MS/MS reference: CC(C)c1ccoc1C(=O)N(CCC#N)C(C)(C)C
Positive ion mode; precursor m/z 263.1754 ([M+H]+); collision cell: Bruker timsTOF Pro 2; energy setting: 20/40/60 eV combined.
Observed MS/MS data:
77.0390 119 C6H5+
79.0547 107 C6H7+
81.0710 81 C6H9+
91.0550 269 C7H7+
109.0285 222
109.0658 101 C7H9O+
121.0290 63 C7H5O2+
137.0604 623 C8H9O2+
154.0872 329 C8H12NO2+
166.0869 129 C9H12NO2+
207.1131 999 C11H15N2O2+
